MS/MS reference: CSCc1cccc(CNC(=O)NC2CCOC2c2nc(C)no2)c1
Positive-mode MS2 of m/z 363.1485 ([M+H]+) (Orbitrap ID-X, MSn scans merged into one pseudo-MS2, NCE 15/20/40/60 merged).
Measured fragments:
[56.049, 100] <C3H6N+>,[170.092, 77] <C7H12N3O2+>,[105.070, 32] <C8H9+>,[151.057, 14] <C9H11S+>,[58.029, 8] <C2H4NO+>,[363.148, 7] <C17H23N4O3S+>,[86.060, 7] <C4H8NO+>,[120.081, 4] <C8H10N+>,[97.028, 4] <C5H5O2+>,[146.060, 4] <C9H8NO+>,[103.054, 4] <C8H7+>,[79.054, 3] <C6H7+>,[95.049, 3],[163.087, 3] <C9H11N2O+>,[78.046, 3] <C6H6+>,[153.066, 3] <C7H9N2O2+>,[104.062, 2] <C8H8+>
